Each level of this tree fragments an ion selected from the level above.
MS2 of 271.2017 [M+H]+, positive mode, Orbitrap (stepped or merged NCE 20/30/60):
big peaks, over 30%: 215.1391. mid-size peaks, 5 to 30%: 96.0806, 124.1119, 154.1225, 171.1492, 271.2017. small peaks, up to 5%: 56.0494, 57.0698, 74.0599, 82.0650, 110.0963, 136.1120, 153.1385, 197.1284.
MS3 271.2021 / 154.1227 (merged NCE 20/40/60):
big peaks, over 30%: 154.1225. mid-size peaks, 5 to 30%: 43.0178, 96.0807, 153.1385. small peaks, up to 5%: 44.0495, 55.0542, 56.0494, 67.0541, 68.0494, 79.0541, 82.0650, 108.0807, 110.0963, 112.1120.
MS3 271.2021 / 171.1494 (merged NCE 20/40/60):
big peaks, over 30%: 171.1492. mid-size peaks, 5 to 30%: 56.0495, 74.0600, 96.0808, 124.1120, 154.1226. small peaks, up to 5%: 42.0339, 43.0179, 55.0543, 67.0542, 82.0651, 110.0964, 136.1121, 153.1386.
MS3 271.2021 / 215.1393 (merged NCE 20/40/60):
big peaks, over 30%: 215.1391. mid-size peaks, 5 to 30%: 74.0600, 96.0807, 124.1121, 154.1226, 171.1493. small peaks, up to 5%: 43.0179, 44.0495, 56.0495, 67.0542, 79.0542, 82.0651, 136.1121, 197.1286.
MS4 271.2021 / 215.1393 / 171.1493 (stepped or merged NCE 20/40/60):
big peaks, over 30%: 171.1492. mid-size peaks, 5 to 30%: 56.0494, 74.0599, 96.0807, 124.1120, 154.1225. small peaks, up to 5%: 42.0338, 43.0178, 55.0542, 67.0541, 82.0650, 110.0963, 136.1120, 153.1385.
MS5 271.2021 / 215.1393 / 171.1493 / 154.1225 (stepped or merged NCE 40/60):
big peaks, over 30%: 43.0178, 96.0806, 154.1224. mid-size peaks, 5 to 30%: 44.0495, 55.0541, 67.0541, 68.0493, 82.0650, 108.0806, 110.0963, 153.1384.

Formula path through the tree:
C14H27N2O3+, minus C5H11NO2 gives C9H16NO+
C14H27N2O3+, minus C5H8O2 gives C9H19N2O+
C14H27N2O3+, minus C4H8 gives C10H19N2O3+, minus CO2 gives C9H19N2O+, minus H3N gives C9H16NO+
Formula: C14H26N2O3
Smiles: CC1OCC2(CCNCC2)C1NC(=O)OC(C)(C)C
